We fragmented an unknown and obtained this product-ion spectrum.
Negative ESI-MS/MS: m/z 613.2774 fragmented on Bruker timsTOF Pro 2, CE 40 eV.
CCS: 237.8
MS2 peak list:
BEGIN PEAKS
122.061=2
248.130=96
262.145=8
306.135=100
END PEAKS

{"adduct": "[2M-H]-", "formula": "C16H21NO5", "smiles": "C(=O)(Nc1cccc(OCC(=O)O)c1)C(C)C1CCOCC1"}
